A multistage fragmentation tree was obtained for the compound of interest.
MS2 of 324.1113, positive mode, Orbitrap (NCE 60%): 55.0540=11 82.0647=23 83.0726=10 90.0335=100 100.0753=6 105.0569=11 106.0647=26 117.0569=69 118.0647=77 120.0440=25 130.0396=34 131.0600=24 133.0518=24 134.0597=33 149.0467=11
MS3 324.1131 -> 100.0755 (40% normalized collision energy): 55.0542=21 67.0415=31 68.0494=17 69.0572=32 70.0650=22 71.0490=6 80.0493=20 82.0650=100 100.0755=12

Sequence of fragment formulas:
C13H18N5O3S+ -(C8H8N4O2S)-> C5H10NO+
1. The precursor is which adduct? [M+H]+
2. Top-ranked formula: C13H17N5O3S
3. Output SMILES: Cn1nnnc1-c1cccc(S(=O)(=O)N2CCC(CO)C2)c1
